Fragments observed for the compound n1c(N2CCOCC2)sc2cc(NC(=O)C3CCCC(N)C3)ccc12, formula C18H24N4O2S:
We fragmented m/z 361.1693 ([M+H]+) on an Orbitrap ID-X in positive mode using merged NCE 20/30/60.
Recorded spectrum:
344.1426 = 100 C18H22N3O2S+, 234.0695 = 90 C11H12N3OS+, 236.0853 = 77 C11H14N3OS+, 361.1689 = 50 C18H25N4O2S+, 81.0697 = 27 C6H9+, 126.0911 = 20 C7H12NO+, 192.0588 = 14 C9H10N3S+, 190.0432 = 12 C9H8N3S+, 55.0542 = 8 C4H7+, 83.0854 = 8 C6H11+, 56.0494 = 6 C3H6N+, 262.0645 = 6 C12H12N3O2S+.
